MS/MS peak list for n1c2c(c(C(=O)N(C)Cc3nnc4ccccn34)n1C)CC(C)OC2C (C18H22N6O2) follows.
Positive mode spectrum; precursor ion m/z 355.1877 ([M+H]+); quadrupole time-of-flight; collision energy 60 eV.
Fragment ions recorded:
77.0388 10 / 78.0340 42 C5H4N+ / 79.0543 5 / 80.0498 19 / 93.0449 6 C5H5N2+
94.0653 6 / 106.0655 6 C7H8N+ / 131.0613 5 C8H7N2+ / 132.0563 74 C7H6N3+ / 149.0718 100 C8H9N2O+
CCS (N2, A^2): 191.0
